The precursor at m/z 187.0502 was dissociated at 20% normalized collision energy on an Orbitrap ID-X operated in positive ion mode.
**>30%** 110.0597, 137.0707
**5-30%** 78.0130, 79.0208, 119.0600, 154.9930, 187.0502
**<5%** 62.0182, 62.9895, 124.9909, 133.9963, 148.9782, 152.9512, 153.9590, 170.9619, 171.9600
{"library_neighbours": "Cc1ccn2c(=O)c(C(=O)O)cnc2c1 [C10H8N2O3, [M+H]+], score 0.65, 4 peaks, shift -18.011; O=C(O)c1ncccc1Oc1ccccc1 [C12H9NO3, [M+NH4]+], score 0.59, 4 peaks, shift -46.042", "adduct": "[M+H-H2O]+", "candidate_formulas": "C10H8N2O3 (0.0 ppm), C8H10F2N2S (+1.0 ppm), C7H12ClF3O (+3.0 ppm), C5H9ClN6O (+4.2 ppm), C5H11F3N2OS (-4.6 ppm); 6 CHNOPSFCl formulas within 5 ppm", "formula": "C10H8N2O3", "fragments": "119.0600 C7H7N2+", "smiles": "Cc1ccc2ncc(C(=O)O)c(=O)n2c1", "name": "7-methyl-4-oxo-4H-pyrido[1,2-a]pyrimidine-3-carboxylic acid"}
